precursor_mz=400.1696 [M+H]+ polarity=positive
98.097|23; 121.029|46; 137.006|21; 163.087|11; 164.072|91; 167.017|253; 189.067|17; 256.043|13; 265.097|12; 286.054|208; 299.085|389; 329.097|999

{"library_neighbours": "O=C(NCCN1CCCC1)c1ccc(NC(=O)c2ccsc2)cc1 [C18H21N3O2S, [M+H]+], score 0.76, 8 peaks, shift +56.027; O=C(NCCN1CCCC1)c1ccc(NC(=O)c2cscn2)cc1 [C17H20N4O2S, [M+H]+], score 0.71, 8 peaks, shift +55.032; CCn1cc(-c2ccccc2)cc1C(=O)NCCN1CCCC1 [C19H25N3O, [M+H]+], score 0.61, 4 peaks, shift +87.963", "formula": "C21H25N3O3S", "fragments": "329.097 C17H17N2O3S+, 299.085 C16H15N2O2S+, 286.054 C15H12NO3S+, 167.017 C8H7O2S+", "smiles": "O=C(NCCN1CCCC1)c1ccc(NC(=O)c2cc3c(s2)CCOC3)cc1", "instrument": "Bruker timsTOF Pro 2", "collision_energy": "40 eV", "ccs": "213.4"}
